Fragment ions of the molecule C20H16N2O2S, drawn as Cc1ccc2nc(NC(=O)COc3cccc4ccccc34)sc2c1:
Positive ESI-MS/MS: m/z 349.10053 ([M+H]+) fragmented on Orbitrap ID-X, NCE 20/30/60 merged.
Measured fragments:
Product m/z;Relative;assignment
105.05712;3;
123.02612;2;
128.06180;2;C10H8+
129.06966;16;C10H9+
137.02911;3;
150.03704;11;C8H8NS+
157.06455;13;C11H9O+
163.03217;5;C8H7N2S+
164.04011;84;C8H8N2S+
165.04788;100;C8H9N2S+
177.04802;23;C9H9N2S+
185.05950;7;C12H9O2+
191.02723;10;C9H7N2OS+
205.04285;11;C10H9N2OS+
206.05072;17;C10H10N2OS+
349.09963;64;C20H17N2O2S+
